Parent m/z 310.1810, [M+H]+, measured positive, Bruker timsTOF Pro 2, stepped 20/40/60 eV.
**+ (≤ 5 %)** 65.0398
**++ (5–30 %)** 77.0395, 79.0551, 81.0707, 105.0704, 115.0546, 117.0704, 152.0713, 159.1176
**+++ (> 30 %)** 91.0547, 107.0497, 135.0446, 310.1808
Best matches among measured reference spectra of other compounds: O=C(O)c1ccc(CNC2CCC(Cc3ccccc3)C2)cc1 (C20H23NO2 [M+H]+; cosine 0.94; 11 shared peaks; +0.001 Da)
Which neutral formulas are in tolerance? C13H23N7S (+0.5 ppm), C20H23NO2 (+2.7 ppm), C12H28ClN5S (-5.4 ppm), C13H20FN7O (+7.7 ppm), C14H28ClNO4 (+9.8 ppm); 20 CHNOPSFCl formulas within 10 ppm
Molecular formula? C20H23NO2
Annotate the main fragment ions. 135.0446 C8H7O2+, 107.0497 C7H7O+, 91.0547 C7H7+
Are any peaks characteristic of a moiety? 91.0547 = benzyl/tropylium; 77.0395 = phenyl
Substructures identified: carboxylic acid, secondary amine, benzene ring
Molecular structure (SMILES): CC1(c2ccccc2)CCC(NCc2ccc(C(=O)O)cc2)C1
